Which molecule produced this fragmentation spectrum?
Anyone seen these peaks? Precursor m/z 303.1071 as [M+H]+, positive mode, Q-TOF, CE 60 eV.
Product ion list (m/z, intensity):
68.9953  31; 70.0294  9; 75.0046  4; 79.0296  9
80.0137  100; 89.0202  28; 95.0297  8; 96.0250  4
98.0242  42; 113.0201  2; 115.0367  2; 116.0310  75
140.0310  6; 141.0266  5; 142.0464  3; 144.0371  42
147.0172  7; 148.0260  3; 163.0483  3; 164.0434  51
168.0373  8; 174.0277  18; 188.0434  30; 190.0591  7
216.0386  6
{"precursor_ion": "C12H14F3N4O2+", "fragments": "164.0434 C5H5F3N3+; 144.0371 C5H4F2N3+; 80.0137 C4H2NO+", "formula": "C12H13F3N4O2", "smiles": "CC(C)N1C(=O)CC(Nc2ccc(C(F)(F)F)nn2)C1=O"}
